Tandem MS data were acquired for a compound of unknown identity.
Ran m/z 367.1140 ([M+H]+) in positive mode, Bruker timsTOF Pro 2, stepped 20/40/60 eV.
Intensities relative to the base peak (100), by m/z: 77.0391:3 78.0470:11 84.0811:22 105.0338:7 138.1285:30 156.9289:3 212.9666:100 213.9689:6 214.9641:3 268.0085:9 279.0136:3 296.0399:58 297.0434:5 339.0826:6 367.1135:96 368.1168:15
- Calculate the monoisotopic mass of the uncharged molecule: 366.1055
- Report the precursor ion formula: C16H24BrN4O+
- Major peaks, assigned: 339.0826 C14H20BrN4O+; 296.0399 C12H15BrN3O+; 268.0085 C10H11BrN3O+; 212.9666 C7H6BrN2O+; 138.1285 C9H16N+; 84.0811 C5H10N+; 78.0470 C6H6+; 77.0391 C6H5+
- Any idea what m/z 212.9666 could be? C7H6BrN2O+
- What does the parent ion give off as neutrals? C2H4 (ethylene) to 339.0826, C4H9N (pyrrolidine) to 296.0399
- Which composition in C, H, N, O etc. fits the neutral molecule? C16H23BrN4O
- Ring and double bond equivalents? 7
- Groups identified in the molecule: amide; tertiary amine; pyrrolidine; pyrazole; aryl bromide
- In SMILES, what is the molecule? CC1C(N2CCCC2)CCN1C(=O)c1[nH]nc(C2CC2)c1Br
